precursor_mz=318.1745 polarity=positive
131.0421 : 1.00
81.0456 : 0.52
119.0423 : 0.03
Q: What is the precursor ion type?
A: [M+H]+
Q: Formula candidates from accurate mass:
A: C13H21F2N5O2 (+2.8 ppm), C16H20FN5O (+6.4 ppm), C10H25F2N5O2S (-7.8 ppm); 21 CHNOPSFCl formulas within 10 ppm
Q: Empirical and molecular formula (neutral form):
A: C13H21F2N5O2
Q: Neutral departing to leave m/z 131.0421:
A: C8H17N3O2
Q: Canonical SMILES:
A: CC(NC(=O)NCc1nccn1C(F)F)C(=O)NC(C)(C)C
Q: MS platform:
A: Bruker timsTOF Pro 2
Q: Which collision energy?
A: 60 eV
Q: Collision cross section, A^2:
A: 170.6
